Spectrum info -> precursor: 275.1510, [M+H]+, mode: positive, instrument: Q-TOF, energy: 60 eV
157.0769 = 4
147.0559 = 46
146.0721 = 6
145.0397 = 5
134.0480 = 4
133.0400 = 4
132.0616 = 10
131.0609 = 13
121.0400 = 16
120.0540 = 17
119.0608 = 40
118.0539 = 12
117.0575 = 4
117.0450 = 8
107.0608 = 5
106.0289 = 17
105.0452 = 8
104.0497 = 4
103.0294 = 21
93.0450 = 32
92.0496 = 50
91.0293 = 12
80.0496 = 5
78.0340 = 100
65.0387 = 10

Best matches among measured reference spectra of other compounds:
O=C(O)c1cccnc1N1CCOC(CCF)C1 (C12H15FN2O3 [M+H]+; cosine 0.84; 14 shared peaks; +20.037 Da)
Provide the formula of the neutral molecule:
C14H18N4O2
IHD?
8
Resolved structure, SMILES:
CCC1CN(c2ncccc2-c2nc(C)no2)CCO1
